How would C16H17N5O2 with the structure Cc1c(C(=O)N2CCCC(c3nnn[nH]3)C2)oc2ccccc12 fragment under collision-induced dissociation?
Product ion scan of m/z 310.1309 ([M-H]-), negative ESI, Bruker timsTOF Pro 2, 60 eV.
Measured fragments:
intense [30-100%] at m/z 103.0547 [C8H7-]	117.0339 [C8H5O-]	131.0493 [C9H7O-]	143.0507 [C10H7O-]	196.0404.
moderate [5-30%] at m/z 75.0254	93.0330 [C6H5O-]	101.0399 [C8H5-]	106.0661	107.0615	130.0407	133.0671 [C9H9O-]	147.0530 [C6H5N5-]	152.0958 [C6H10N5-]	156.0441 [C10H6NO-]	169.0623	182.0741	183.0480	183.0782	184.0786.
